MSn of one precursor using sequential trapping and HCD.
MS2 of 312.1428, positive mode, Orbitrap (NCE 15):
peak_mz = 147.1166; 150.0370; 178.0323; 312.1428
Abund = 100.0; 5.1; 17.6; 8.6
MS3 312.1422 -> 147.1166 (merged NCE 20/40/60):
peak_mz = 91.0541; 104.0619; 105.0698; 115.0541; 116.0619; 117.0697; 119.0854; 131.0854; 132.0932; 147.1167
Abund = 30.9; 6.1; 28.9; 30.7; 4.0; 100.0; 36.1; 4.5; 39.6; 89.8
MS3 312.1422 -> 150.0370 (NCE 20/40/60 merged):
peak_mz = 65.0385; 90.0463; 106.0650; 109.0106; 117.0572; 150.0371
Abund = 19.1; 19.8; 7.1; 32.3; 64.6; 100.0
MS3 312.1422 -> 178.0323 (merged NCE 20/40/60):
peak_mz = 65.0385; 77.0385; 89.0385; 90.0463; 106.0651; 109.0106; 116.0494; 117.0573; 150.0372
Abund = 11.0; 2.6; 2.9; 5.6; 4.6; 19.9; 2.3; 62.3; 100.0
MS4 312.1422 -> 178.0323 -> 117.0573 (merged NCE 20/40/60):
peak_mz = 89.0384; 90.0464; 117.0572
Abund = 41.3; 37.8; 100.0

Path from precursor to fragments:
C19H22NOS+ -(C8H7NOS)-> C11H15+
C19H22NOS+ -(C11H14O)-> C8H8NS+
C19H22NOS+ -(C10H14)-> C9H8NOS+ -(CHOS)-> C8H7N+
{"adduct": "[M+H]+", "formula": "C19H21NOS", "smiles": "CC(C)(C)c1ccc(CN2C(=O)CSc3ccccc32)cc1"}
